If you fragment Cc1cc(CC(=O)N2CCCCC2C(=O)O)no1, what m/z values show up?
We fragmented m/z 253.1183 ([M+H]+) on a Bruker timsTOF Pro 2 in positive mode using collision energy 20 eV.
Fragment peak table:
207.1137 (100), 84.0818 (41), 130.0869 (13), 235.1091 (9), 96.0451 (8), 124.0406 (2)
